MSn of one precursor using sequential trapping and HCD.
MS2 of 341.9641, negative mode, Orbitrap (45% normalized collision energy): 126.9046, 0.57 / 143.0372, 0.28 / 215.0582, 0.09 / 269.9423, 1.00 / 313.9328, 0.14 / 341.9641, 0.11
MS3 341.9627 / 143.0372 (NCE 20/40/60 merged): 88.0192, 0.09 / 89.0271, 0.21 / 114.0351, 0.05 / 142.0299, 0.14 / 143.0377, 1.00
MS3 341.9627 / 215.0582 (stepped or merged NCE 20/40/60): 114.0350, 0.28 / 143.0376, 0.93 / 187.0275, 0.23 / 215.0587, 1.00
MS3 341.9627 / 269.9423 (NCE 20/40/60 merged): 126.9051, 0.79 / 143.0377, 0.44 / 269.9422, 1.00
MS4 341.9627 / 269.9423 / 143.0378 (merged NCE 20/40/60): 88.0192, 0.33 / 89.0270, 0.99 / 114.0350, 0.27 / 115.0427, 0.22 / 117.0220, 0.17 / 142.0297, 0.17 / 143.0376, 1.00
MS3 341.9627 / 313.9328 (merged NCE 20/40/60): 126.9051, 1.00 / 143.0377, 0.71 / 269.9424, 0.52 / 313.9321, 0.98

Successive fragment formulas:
C12H9INO3-, minus C3H4IO2 gives C9H5NO-
C12H9INO3-, minus I gives C12H9NO3-
C12H9INO3-, minus C3H4O2 gives C9H5INO-, minus I gives C9H5NO-
C12H9INO3-, minus C2H4 gives C10H5INO3-
Adduct: [M-H]-. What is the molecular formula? C12H10INO3. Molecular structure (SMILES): CCOC(=O)c1c[nH]c2c(I)cccc2c1=O.
